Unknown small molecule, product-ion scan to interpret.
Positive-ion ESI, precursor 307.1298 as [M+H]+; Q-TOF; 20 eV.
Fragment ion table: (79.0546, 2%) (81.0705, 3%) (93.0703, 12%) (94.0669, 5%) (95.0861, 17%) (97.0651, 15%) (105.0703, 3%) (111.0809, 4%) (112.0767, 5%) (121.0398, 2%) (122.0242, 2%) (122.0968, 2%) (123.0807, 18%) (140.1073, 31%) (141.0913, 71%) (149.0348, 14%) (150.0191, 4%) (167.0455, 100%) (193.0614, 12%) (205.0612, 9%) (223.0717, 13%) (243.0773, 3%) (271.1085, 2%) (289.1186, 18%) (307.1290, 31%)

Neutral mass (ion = [M+H]+): 307.1298 - 1.0073 = 306.1225 Da.
There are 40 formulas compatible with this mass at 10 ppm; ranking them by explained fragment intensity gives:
C15H18N2O5 +3.1 ppm, 96%
C13H20F2N2O2S +3.8 ppm, 95%
C9H19N6O4P +6.5 ppm, 89%
C14H24FO2PS +2.1 ppm, 82%
C10H16F2N6O3 -8.7 ppm, 79%
Going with C15H18N2O5 here - most fragments fit it, +3.1 ppm off, RDBE 8.
Fragment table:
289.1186 C15H17N2O4+, loss of water (H2O)
167.0455 C7H7N2O3+, loss of C8H12O2
141.0913 C8H13O2+, loss of C7H6N2O3
140.1073 C8H14NO+, loss of C7H5NO4
123.0807 C8H11O+, loss of C7H8N2O4
Assign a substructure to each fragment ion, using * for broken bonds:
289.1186 *C(=O)c1cccc(C(=O)NC2CCOC3(CCOC3)C2)n1
167.0455 *NC(=O)c1cccc(C(=O)O)n1
141.0913 *C1CCOC2(CCOC2)C1
The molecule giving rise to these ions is O=C(O)c1cccc(C(=O)NC2CCOC3(CCOC3)C2)n1 (C15H18N2O5).
